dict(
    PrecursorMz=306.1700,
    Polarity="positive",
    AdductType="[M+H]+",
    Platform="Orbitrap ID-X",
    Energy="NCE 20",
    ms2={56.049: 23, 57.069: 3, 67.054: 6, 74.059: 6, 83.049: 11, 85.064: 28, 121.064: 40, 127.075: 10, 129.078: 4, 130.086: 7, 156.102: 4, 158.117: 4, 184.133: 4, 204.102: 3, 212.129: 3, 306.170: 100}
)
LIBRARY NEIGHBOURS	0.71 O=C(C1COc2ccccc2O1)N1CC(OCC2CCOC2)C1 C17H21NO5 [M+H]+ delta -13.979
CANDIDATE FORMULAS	C17H23NO4 (+0.1 ppm), C12H24ClN5O2 (+2.9 ppm), C12H23F4NO3 (+4.3 ppm); 10 CHNOPSFCl formulas within 5 ppm
FORMULA	C17H23NO4
GROUPS	amide, benzene ring
SMILES	O(c1ccccc1)C(C)C(=O)N1CC(OCC2CCOC2)C1
